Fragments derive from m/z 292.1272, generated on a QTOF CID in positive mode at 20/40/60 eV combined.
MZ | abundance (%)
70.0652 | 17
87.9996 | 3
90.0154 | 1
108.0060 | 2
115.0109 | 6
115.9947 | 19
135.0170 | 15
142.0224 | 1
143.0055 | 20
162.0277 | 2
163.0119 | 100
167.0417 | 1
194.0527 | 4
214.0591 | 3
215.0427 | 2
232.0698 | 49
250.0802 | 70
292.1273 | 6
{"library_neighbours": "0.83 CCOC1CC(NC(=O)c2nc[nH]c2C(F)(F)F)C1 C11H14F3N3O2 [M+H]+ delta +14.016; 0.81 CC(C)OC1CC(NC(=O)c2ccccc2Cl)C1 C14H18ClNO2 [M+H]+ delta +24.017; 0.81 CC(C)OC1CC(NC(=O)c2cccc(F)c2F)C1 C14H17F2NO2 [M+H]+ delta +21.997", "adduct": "[M+H]+", "formula": "C12H16F3N3O2", "neutral_losses": "C3H6 (propene) to 250.0802", "groups": "amide, imidazole, trifluoromethyl", "smiles": "[nH]1cnc(C(=O)NC2CC(OC(C)C)C2)c1C(F)(F)F"}
